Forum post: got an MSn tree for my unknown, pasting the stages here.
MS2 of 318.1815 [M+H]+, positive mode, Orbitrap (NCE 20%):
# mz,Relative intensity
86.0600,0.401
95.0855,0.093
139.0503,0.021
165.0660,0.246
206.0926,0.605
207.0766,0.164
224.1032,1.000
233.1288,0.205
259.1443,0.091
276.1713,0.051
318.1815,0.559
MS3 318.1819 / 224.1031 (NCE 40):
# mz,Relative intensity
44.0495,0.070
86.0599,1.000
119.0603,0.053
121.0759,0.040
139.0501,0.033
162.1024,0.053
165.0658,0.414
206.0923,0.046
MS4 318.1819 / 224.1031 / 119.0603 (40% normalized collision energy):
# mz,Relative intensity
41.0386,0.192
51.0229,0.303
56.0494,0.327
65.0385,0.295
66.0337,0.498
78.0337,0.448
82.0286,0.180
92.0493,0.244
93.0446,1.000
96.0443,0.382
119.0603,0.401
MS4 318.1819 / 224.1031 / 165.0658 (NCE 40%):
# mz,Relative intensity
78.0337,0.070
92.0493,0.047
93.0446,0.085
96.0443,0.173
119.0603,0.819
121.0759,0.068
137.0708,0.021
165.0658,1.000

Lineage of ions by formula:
C17H24N3O3+, minus C7H10 gives C10H14N3O3+, minus C3H7NO3 gives C7H7N2+
C17H24N3O3+, minus C7H10 gives C10H14N3O3+, minus C2H5NO gives C8H9N2O2+
FORMULA: C17H23N3O3
SMILES: CC(=O)N1CCN(c2cccc(C(=O)O)n2)CC12CCCCC2
